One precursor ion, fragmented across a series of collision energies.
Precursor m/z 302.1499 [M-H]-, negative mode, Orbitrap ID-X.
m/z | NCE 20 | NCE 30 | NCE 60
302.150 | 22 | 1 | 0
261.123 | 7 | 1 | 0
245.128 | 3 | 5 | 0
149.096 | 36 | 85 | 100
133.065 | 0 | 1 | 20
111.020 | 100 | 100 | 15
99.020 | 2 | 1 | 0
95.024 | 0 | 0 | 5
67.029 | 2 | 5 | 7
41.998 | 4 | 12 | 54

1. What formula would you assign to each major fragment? 111.020 C4H3N2O2-, 41.998 CNO-
2. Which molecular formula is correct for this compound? C16H21N3O3
3. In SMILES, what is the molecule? O=C(Nc1nonc1C)C(C)Oc1ccc(C(C)(C)C)cc1
